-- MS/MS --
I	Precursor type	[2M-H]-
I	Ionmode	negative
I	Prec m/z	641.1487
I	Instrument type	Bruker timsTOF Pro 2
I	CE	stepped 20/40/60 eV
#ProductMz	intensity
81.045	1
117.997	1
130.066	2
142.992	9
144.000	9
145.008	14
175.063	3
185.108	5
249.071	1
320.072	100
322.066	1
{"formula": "C14H15N3O4S", "precursor_ion": "C28H29N6O8S2-", "rdbe": "9", "smiles": "Cn1cc(S(=O)(=O)N2CCCc3c(C(=O)O)cccc32)cn1"}
